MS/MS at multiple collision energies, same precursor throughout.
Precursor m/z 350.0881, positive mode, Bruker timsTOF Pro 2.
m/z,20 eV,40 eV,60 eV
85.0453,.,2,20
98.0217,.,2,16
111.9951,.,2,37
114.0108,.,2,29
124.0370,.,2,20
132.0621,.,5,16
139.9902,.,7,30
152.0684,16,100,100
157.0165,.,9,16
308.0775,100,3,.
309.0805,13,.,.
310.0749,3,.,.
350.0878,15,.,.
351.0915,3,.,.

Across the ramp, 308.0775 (C12H14ClF3N3O+) is the base peak at the low end and 152.0684 (C6H9F3N+) at the high end.
ADDUCT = [M+H]+
FORMULA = C14H15ClF3N3O2
SMILES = CC(=O)N1CC(NC(=O)c2ccncc2Cl)CCC1C(F)(F)F
